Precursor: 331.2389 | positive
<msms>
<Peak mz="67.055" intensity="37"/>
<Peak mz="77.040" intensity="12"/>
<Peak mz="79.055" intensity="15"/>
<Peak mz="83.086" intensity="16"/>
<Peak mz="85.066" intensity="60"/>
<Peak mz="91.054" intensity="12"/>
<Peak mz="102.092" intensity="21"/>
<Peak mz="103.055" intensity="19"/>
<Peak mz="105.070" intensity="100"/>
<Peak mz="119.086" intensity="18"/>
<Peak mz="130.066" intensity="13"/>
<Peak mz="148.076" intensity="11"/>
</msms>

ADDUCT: [M+H]+
CANDIDATE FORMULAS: C18H35O3P (-2.3 ppm), C20H30N2O2 (+2.7 ppm), C10H28F2N8O2 (+3.9 ppm), C15H30F4N2O (+6.7 ppm), C15H28F2N6 (-8.3 ppm); 13 CHNOPSFCl formulas within 10 ppm
FORMULA: C20H30N2O2
SMILES: O=C(NCCc1ccc(C2CCCCC2)cc1)NC1CCOCC1
INSTRUMENT: Bruker timsTOF Pro 2
COLLISION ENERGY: 60 eV
CCS: 182.4
